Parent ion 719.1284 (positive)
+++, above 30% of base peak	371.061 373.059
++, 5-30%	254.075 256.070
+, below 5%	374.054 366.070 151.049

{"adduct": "[2M+Na]+", "neutral_mass": "348.0711", "formula": "C14H18ClFN2O3S", "smiles": "CNS(=O)(=O)CC1CCCN1C(=O)Cc1c(F)cccc1Cl", "name": "1-{1-[2-(2-chloro-6-fluorophenyl)acetyl]pyrrolidin-2-yl}-N-methylmethanesulfonamide", "instrument": "Bruker timsTOF Pro 2", "collision_energy": "60 eV", "ccs": "241.7"}
